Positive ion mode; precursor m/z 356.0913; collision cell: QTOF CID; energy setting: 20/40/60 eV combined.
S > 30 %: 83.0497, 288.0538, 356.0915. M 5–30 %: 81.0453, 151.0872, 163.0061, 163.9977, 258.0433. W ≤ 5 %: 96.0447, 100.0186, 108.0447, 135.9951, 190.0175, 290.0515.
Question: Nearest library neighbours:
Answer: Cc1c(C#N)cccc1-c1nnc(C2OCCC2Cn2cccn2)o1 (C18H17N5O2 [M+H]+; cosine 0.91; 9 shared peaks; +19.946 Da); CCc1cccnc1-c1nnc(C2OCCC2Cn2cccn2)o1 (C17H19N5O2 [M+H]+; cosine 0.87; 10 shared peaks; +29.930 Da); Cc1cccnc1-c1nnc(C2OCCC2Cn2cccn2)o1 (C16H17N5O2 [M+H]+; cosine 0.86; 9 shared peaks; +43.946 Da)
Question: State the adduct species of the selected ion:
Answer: [M+H]+
Question: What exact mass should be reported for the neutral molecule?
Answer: 355.0836
Question: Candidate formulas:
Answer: C17H14ClN5O2 (+1.2 ppm), C14H15ClFN5O3 (-2.0 ppm), C17H19ClFNO2S (+8.8 ppm), C14H15ClF5N3 (-9.7 ppm); 110 CHNOPSFCl formulas within 10 ppm
Question: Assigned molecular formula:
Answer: C17H14ClN5O2
Question: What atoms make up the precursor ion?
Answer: C17H15ClN5O2+
Question: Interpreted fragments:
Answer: 288.0538 C14H11ClN3O2+; 258.0433 C13H9ClN3O+; 190.0175 C9H5ClN3+; 163.0061 C8H4ClN2+; 151.0872 C8H11N2O+; 83.0497 C5H7O+; 81.0453 C4H5N2+
Question: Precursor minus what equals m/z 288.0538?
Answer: C3H4N2
Question: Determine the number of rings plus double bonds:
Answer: 13
Question: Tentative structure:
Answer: N#Cc1cc(-c2nnc(C3OCCC3Cn3cccn3)o2)ccc1Cl
